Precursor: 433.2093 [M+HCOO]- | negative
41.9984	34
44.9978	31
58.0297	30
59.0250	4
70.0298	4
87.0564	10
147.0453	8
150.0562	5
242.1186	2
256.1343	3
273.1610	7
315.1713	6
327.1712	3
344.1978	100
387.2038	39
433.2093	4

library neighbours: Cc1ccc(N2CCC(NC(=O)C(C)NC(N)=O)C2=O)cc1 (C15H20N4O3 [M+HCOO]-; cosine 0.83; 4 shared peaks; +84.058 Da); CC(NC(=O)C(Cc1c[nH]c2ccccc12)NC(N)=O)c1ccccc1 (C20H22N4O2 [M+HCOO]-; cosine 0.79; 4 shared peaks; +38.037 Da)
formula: C20H28N4O4
fragments: 387.2038 C20H27N4O4-; 344.1978 C19H26N3O3-; 41.9984 CNO-
smiles: C(N)(=O)NCCC(=O)NC12CCCC1N(C(=O)c1ccc(C)cc1OC)CC2
instrument: Orbitrap ID-X, MSn scans merged into one pseudo-MS2
collision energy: merged NCE 15/20/40/60
